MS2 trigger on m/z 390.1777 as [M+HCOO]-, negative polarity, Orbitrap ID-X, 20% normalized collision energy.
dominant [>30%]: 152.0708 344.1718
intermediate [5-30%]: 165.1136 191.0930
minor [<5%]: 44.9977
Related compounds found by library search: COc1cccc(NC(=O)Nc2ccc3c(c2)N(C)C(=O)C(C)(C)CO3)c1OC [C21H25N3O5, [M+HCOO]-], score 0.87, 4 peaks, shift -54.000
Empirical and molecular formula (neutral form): C17H23N5O3
Elemental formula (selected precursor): C18H24N5O5-
What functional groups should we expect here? methoxy; urea; benzene ring; pyrimidine
Inferred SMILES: Cc1nc(N(C)C)nc(C)c1NC(=O)Nc1cc(OC)cc(OC)c1
